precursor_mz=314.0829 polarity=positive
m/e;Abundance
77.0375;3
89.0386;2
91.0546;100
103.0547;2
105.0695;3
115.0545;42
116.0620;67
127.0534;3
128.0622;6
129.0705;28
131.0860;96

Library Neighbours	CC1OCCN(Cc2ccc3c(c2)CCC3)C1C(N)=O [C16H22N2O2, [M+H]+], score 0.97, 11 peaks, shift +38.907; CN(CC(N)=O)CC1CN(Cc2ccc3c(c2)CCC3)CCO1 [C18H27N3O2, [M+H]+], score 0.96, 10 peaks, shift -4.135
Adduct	[M+Na]+
Neutral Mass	291.0929
Candidate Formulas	C10H20F3NOS2 (-0.6 ppm), C15H17NO3S (+2.6 ppm), C13H19F2NS2 (+3.4 ppm), C12H16ClF2N3O (-4.5 ppm); 31 CHNOPSFCl formulas within 10 ppm
Formula	C15H17NO3S
Fragments	131.0860 C10H11+; 116.0620 C9H8+; 115.0545 C9H7+; 91.0546 C7H7+; 77.0375 C6H5+
Smiles	Cc1cc(CS(=O)(=O)Cc2ccc3c(c2)CCC3)no1
Name	3-{[(2,3-dihydro-1H-inden-5-yl)methanesulfonyl]methyl}-5-methyl-1,2-oxazole
Instrument	Bruker timsTOF Pro 2
Collision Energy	60 eV
Ccs	247.0
